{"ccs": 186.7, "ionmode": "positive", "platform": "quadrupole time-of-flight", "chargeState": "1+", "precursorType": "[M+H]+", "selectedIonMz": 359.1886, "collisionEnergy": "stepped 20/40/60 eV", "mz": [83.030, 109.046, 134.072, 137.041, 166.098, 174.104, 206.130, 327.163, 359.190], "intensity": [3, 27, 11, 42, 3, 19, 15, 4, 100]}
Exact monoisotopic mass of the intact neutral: 358.1805
What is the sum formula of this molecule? C19H23FN4O2
Compound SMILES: COC1CC(CNC(=O)c2cc(F)ccc2C)N(c2cc(C)ncn2)C1
